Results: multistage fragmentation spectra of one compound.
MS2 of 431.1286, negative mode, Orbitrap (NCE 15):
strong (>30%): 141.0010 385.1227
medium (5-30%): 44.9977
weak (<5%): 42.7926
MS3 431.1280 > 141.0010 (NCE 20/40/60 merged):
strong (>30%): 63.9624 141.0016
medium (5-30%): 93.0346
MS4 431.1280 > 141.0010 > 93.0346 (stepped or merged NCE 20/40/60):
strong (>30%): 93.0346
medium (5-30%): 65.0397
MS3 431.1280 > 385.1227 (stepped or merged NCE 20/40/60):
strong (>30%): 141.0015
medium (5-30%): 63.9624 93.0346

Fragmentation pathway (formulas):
C21H23N2O6S- -(C15H18N2O4)-> C6H5O2S- -(OS)-> C6H5O-
C21H23N2O6S- -(CH2O2)-> C20H21N2O4S-
1. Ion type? [M+HCOO]-
2. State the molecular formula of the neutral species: C20H22N2O4S
3. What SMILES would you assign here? CN(C)C(=O)c1cccc(C(=O)NC2CC(S(=O)(=O)c3ccccc3)C2)c1
